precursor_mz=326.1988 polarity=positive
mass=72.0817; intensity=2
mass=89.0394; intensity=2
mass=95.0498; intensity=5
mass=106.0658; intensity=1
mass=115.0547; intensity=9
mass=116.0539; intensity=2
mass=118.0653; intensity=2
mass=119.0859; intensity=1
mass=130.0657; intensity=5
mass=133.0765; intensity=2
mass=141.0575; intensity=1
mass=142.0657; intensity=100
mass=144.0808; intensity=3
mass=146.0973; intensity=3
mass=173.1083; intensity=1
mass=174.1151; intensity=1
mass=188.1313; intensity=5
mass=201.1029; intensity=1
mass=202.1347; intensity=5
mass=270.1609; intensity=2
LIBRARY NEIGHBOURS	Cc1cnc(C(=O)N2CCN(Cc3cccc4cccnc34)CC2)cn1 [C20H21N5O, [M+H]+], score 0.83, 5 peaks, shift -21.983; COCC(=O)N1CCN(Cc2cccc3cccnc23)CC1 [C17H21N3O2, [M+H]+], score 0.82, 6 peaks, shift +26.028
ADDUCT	[M+H]+
CANDIDATE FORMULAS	C14H31NO5S (-2.4 ppm), C18H23N5O (+3.9 ppm), C14H28FNO6 (+4.5 ppm); 20 CHNOPSFCl formulas within 10 ppm
FORMULA	C18H23N5O
PRECURSOR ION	C18H24N5O+
FRAGMENTS	144.0808 C10H10N+, 142.0657 C10H8N+, 130.0657 C9H8N+, 95.0498 C6H7O+
SMILES	CN(C)Cc1cn(-c2ccc(CNC(=O)C=C3CCC3)cc2)nn1
INSTRUMENT	Bruker timsTOF Pro 2
COLLISION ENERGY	40 eV
CCS	199.5
